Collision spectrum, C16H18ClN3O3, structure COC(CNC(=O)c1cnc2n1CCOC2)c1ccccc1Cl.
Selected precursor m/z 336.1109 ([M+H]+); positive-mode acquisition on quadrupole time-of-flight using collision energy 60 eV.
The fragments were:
124.064 100
95.061 35 C5H7N2+
121.040 22 C6H5N2O+
81.046 20 C4H5N2+
118.066 14 C8H8N+
162.011 14 C9H5ClN+
93.046 8
137.016 8 C8H6Cl+
CCS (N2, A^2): 180.1
